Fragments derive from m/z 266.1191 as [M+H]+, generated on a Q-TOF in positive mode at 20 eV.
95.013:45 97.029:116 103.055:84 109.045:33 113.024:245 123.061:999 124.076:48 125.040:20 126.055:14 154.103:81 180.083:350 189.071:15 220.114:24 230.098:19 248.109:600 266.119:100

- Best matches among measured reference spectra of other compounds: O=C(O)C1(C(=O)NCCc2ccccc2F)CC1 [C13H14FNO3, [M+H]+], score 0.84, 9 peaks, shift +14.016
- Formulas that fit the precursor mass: C14H16FNO3 (+1.5 ppm), C9H19N3O4S (+8.3 ppm), C12H16ClN5 (+9.1 ppm); 17 CHNOPSFCl formulas within 10 ppm
- Candidate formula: C14H16FNO3
- State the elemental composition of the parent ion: C14H17FNO3+
- Diagnostic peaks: 109.045 = fluorobenzyl
- Substructures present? carboxylic acid, amide, benzene ring, aryl fluoride
- Identify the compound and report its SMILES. CN(CCc1ccc(F)cc1)C(=O)C1(C(=O)O)CC1
- Can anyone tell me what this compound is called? 1-{[2-(4-fluorophenyl)ethyl](methyl)carbamoyl}cyclopropane-1-carboxylic acid
